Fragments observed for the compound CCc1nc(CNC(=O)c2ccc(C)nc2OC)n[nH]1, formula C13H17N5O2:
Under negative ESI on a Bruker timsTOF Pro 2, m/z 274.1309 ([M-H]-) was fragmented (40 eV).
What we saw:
ion 96.057: 100 / ion 108.045: 56 / ion 242.105: 22 / ion 92.050: 17 / ion 120.045: 16 / ion 123.066: 14 / ion 132.034: 12 / ion 81.033: 11 / ion 165.066: 8 / ion 132.056: 7 / ion 165.061: 5 / ion 214.108: 4
CCS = 171.7
